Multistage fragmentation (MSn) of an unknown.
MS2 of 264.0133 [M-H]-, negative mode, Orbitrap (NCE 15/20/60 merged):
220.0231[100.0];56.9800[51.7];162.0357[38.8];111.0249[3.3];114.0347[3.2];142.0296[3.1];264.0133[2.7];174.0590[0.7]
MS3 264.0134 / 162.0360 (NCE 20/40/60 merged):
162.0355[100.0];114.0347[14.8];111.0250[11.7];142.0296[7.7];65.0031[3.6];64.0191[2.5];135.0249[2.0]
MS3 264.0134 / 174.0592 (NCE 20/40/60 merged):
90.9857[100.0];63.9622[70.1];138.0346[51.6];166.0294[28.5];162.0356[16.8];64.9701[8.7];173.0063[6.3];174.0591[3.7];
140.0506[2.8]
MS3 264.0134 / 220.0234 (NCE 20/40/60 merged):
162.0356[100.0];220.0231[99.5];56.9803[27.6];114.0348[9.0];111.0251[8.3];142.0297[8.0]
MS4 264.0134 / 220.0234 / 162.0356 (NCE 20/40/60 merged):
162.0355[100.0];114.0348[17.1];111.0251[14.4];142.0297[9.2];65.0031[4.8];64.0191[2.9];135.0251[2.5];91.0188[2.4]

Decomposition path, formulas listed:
C12H7FNO3S-, minus CO2 gives C11H7FNOS-, minus C2H2S gives C9H5FNO-
Formula: C12H8FNO3S
Connectivity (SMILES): O=C(O)c1cnc(C=Cc2ccc(O)c(F)c2)s1
